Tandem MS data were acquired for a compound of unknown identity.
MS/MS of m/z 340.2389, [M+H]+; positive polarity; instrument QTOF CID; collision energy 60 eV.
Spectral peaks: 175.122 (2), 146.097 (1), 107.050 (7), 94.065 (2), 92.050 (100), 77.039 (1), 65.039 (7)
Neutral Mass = 339.2311
Precursor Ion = C21H30N3O+
Fragments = 107.050 C7H7O+, 92.050 C6H6N+, 65.039 C5H5+
Diagnostic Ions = 107.050 = hydroxybenzyl
Formula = C21H29N3O
Rdbe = 9
Groups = phenol, secondary amine, tertiary amine, benzene ring, pyridine, piperidine
Smiles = CC(CCc1ccc(O)cc1)NC1CCN(Cc2cccnc2)CC1
